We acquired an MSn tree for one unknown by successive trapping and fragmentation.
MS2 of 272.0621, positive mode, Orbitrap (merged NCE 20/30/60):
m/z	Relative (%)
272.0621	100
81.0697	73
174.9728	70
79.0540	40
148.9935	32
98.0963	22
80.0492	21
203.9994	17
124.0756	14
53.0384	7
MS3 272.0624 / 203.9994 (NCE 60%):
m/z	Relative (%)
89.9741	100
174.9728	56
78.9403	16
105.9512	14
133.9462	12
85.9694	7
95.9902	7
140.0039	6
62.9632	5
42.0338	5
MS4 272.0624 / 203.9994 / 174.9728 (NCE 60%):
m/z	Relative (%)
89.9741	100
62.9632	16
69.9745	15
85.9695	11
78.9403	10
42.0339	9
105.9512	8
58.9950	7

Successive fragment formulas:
C11H15ClN3OS+, minus C5H8 gives C6H7ClN3OS+, minus CH3N gives C5H4ClN2OS+
{"adduct": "[M+H]+", "formula": "C11H14ClN3OS", "smiles": "Cc1nsc(NC(=O)N2CC3CCCC32)c1Cl"}
